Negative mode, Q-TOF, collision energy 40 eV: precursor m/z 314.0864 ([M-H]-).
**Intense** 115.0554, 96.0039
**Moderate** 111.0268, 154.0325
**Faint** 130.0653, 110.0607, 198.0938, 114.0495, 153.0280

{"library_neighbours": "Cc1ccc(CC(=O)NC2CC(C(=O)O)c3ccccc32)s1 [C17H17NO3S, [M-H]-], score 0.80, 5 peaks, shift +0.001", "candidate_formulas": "C14H18FNO4S (-1.2 ppm), C17H17NO3S (+2.4 ppm), C8H18ClN5O6 (-2.8 ppm), C13H16F2N3O2P (-3.6 ppm), C11H17ClF3N3O2 (-7.8 ppm); 50 CHNOPSFCl formulas within 10 ppm", "formula": "C17H17NO3S", "fragments": "154.0325 C7H8NOS-; 130.0653 C9H8N-; 115.0554 C9H7-; 111.0268 C6H7S-; 96.0039 C5H4S-", "groups": "carboxylic acid; amide; benzene ring; thiophene", "smiles": "c1ccc(C(C)C(=O)NC2CC(C(=O)O)c3ccccc32)s1"}
